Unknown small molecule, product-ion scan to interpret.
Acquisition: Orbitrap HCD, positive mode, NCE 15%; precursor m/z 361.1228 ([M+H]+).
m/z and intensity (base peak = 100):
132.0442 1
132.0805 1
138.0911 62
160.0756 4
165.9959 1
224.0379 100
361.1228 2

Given [M+H]+, one obtains M = 361.1228 - 1.0073 = 360.1155 Da.
55 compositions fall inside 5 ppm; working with C18H20N2O4S (+3.2 ppm; RDBE 10).
Annotated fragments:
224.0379 C10H10NO3S+, loss of C8H11NO
138.0911 C8H12NO+, loss of C10H9NO3S
Result: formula C18H20N2O4S, SMILES CCOc1ccccc1NC(=O)c1ccccc1NS(=O)(=O)C1CC1
Assigned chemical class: Benzenoids > Benzene and substituted derivatives > Anilides
